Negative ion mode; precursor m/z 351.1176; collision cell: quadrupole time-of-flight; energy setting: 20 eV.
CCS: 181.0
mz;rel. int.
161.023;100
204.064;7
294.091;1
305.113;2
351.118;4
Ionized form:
[M+HCOO]-
Possible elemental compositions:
C13H17F3N2O3 (+0.9 ppm), C8H20F2N4O4S (+6.7 ppm), C15H24ClFOS (-8.6 ppm), C11H16F6N2O (+8.9 ppm); 40 CHNOPSFCl formulas within 10 ppm
Formula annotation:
C13H17F3N2O3
Assign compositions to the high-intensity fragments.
161.023 C7H4F3O-
Groups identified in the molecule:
alcohol, urea, benzene ring, trifluoromethyl
Report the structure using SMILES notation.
CC(O)CNC(=O)NCCOc1ccc(C(F)(F)F)cc1
